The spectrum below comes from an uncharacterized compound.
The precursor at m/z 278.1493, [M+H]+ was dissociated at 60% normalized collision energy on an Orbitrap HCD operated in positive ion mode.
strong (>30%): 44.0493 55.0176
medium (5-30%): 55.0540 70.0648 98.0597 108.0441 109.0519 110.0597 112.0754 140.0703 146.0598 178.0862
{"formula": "C14H19N3O3", "smiles": "NCCOc1ccc(NC(=O)C2CCC(=O)NC2)cc1"}
